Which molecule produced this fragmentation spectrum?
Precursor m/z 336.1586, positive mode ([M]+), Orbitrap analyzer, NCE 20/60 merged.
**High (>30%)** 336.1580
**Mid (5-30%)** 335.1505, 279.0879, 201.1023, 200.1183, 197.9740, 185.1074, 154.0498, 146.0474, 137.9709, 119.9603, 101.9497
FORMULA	C19H20N4O2
SMILES	c1cc(N2CCCCC2)ccc1-c1noc(-c2cc(C3CC3)on2)n1
